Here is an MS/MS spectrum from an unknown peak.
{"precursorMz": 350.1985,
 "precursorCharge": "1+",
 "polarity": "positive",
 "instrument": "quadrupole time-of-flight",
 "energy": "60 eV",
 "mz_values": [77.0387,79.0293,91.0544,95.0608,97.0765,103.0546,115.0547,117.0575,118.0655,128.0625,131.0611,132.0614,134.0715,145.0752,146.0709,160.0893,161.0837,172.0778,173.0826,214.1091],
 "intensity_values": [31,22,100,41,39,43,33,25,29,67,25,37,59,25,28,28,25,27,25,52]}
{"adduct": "[M+H]+", "fragments": "134.0715 C7H8N3+, 128.0625 C10H8+, 91.0544 C7H7+", "formula": "C20H23N5O", "smiles": "Cc1cc(C)n(-c2ccc(N3CC(C)OC(c4ccccc4)C3)nn2)n1"}
